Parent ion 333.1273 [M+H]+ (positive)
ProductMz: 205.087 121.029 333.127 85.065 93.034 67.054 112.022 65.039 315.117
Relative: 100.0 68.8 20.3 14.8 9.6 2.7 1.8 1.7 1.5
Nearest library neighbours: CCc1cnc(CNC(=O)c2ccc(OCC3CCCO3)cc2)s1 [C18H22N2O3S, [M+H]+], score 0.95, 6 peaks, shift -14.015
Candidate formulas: C15H14F2N6O (+0.9 ppm), C17H20N2O3S (+1.7 ppm), C19H21ClO3 (+6.3 ppm), C13H26ClFO4S (-7.3 ppm), C14H21F5OS (-9.9 ppm); 73 CHNOPSFCl formulas within 10 ppm
Anyone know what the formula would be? C17H20N2O3S
Precursor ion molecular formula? C17H21N2O3S+
RDBE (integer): 9
Q: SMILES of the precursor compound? O=C(NCCc1cscn1)c1ccc(OCC2CCCO2)cc1
Instrument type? Bruker timsTOF Pro 2
Which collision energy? 20/40/60 eV combined
Collision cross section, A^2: 186.7
